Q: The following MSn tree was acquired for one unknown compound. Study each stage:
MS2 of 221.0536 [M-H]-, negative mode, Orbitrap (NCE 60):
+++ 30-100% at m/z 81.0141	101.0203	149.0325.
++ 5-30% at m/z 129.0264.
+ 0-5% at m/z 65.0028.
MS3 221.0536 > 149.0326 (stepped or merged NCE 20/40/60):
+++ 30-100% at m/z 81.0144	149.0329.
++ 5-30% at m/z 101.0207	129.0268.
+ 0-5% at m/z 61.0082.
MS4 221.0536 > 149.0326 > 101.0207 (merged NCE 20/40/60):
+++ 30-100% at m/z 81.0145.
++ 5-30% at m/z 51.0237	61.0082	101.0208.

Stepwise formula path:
C8H8F3N2O2- -(C3H4O2)-> C5H4F3N2- -(FHN2)-> C5H3F2-
FORMULA: C8H9F3N2O2
SMILES: Cc1cc(C(F)(F)F)nn1CCC(=O)O
NAME: 3-[5-methyl-3-(trifluoromethyl)-1H-pyrazol-1-yl]propanoic acid
